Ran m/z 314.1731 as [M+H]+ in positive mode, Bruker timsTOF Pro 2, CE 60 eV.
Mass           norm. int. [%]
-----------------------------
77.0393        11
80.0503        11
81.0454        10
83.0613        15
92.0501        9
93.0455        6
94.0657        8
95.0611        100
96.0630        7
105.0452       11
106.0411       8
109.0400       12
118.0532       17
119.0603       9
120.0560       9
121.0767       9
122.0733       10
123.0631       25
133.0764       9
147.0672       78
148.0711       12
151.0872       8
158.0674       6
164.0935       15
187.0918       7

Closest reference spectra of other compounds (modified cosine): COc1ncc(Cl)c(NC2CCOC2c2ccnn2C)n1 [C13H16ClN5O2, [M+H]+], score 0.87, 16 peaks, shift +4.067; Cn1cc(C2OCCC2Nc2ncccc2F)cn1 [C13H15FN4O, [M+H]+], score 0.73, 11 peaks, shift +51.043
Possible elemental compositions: C15H19N7O (+2.3 ppm), C11H25ClFN5O2 (-7.2 ppm), C9H24ClN7O3 (+9.3 ppm), C16H24FNO4 (-9.9 ppm); 30 CHNOPSFCl formulas within 10 ppm
Suggest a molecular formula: C15H19N7O
Which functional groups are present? pyrazole, pyrimidine
Structure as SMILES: n1(C)nccc1C1OCCC1Nc1nc(C)nc2c1cnn2C
